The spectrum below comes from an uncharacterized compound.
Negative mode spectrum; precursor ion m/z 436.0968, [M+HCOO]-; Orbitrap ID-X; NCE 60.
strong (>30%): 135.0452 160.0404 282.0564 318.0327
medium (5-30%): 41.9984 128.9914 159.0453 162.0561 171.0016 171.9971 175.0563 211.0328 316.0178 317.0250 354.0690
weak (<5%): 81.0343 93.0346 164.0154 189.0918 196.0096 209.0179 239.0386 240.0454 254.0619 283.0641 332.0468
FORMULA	C20H19ClFNO4
NAME	Tonabersat
SMILES	CC(=O)c1ccc2c(c1)C(NC(=O)c1ccc(F)c(Cl)c1)C(O)C(C)(C)O2
